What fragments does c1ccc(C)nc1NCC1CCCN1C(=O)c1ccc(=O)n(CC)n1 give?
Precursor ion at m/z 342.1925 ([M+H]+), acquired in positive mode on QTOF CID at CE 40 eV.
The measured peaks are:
95.0131	16
109.0766	6
121.0765	5
151.0508	100
206.0931	6
234.1245	69
296.1507	7
324.1826	27
CCS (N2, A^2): 185.3
